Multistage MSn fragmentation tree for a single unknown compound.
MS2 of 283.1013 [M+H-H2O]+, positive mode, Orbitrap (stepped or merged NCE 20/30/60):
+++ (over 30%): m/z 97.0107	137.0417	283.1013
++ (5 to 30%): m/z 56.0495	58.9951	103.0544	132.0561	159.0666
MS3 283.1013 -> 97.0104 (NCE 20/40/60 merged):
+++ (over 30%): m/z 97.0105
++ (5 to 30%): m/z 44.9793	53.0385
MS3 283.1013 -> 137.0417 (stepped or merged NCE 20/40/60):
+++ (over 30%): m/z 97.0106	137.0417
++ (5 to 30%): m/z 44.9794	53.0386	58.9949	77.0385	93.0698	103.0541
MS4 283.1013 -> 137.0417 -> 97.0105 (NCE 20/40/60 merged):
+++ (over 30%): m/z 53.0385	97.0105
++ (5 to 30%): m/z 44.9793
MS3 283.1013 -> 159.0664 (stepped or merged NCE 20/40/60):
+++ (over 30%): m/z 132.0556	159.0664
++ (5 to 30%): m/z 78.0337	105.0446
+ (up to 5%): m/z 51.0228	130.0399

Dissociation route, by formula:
C15H15N4S+ -(C10H10N4)-> C5H5S+
C15H15N4S+ -(C7H6N4)-> C8H9S+ -(C3H4)-> C5H5S+
C15H15N4S+ -(C7H8S)-> C8H7N4+
1. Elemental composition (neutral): C15H16N4OS
2. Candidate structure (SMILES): CC(O)(CNc1ncnc2cnccc12)Cc1ccsc1
